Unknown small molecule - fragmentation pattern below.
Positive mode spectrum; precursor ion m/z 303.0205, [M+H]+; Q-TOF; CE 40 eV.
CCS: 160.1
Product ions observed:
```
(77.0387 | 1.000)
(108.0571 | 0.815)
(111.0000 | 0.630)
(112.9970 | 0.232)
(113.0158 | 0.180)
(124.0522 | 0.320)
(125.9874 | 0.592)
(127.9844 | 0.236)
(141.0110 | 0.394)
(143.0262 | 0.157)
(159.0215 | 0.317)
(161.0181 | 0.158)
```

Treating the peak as [M+H]+ leaves a neutral of 303.0205 - 1.0073 = 302.0132 Da.
Of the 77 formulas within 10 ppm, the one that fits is C11H11ClN2O4S (+1.4 ppm, RDBE 7).
Fragment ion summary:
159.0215 C7H8ClO2+, loss of C4H4N2O2S
143.0262 C7H8ClO+, loss of C4H4N2O3S
113.0158 C6H6Cl+, loss of C5H6N2O4S
111.0000 C6H4Cl+, loss of C5H8N2O4S
77.0387 C6H5+, loss of C5H7ClN2O4S; phenyl
Final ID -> COc1cc(S(=O)(=O)n2cccn2)c(OC)cc1Cl | C11H11ClN2O4S
